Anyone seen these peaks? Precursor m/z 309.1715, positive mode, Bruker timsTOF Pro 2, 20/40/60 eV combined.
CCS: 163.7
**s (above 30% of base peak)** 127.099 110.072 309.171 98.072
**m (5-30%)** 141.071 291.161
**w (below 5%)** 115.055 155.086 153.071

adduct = [M+H]+
formula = C18H20N4O
smiles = Cn1cnnc1CCNC(=O)CCc1ccc2ccccc2c1
